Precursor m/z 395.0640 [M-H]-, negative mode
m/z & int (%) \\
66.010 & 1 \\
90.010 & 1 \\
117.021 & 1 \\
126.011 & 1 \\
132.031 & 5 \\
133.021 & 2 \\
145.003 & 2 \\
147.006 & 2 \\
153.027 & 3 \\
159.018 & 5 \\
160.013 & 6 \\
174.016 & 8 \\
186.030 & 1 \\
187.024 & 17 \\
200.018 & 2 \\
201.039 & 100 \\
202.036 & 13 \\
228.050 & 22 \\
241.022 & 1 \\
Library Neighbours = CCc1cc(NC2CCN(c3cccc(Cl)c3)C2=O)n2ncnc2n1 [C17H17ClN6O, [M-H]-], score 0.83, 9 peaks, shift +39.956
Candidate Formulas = C16H12ClF3N6O (-0.1 ppm), C26H14ClFO (-1.1 ppm), C12H25ClO8S2 (+8.4 ppm), C14H22ClN2O5PS (+9.4 ppm), C17H26Cl2O2S2 (-9.7 ppm); 221 CHNOPSFCl formulas within 10 ppm
Formula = C16H12ClF3N6O
Precursor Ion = C16H11ClF3N6O-
Fragments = 228.050 C8H5F3N5-, 201.039 C7H4F3N4-, 187.024 C6H2F3N4-, 132.031 C5H2N5-
Smiles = O=C1C(Nc2cc(C(F)(F)F)nc3ncnn23)CCN1c1ccc(Cl)cc1
Instrument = Bruker timsTOF Pro 2
Collision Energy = 60 eV
Ccs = 190.2
